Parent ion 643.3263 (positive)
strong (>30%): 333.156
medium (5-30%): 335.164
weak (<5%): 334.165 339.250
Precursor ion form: [2M+Na]+
Q: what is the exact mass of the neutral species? 310.1681
Give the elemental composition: C19H22N2O2
Instrument: Bruker timsTOF Pro 2
Collision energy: 20/40/60 eV combined
Collision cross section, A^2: 258.3
